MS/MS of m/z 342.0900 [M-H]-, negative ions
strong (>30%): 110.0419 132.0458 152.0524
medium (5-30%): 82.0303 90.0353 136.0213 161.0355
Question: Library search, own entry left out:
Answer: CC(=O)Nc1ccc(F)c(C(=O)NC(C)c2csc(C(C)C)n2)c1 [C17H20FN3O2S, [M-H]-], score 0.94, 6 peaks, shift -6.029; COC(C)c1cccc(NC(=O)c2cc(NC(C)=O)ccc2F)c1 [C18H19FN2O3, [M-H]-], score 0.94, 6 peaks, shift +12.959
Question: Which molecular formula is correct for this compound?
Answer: C17H14FN3O4
Question: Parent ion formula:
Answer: C17H13FN3O4-
Question: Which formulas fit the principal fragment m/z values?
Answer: 161.0355 C8H5N2O2-, 152.0524 C8H7FNO-, 136.0213 C7H3FNO-, 132.0458 C8H6NO-, 110.0419 C6H5FN-, 90.0353 C6H4N-
Question: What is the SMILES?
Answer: Cn1c(=O)oc2cc(NC(=O)c3cc(NC(C)=O)ccc3F)ccc21
Question: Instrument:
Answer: Bruker timsTOF Pro 2
Question: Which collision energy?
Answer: 40 eV
Question: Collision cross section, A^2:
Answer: 185.6
